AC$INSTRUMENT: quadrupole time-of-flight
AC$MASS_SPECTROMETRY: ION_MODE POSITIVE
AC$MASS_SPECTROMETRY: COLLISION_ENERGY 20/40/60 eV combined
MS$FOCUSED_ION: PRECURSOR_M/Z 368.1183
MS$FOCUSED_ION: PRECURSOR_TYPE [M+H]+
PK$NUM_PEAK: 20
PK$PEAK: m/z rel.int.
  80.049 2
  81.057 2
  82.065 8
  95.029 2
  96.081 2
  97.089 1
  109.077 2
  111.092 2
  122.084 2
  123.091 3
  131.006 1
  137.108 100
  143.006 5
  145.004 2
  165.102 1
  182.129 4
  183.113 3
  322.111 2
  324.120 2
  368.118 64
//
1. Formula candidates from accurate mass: C17H19ClFN3O3 (+3.1 ppm), C15H16ClF2N7 (-3.7 ppm), C12H25ClF2NO5P (-4.5 ppm), C9H23ClFN5O5S (+4.8 ppm), C12H25ClF3N3S2 (-5.5 ppm); 111 CHNOPSFCl formulas within 10 ppm
2. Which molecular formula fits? C17H19ClFN3O3
3. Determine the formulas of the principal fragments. 182.129 C9H16N3O+; 143.006 C7H5ClF+; 137.108 C8H13N2+; 123.091 C7H11N2+
4. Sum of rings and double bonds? 9
5. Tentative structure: c1(C)nn(C)c(C)c1C(C)C(=O)NC(C(=O)O)c1ccc(Cl)c(F)c1
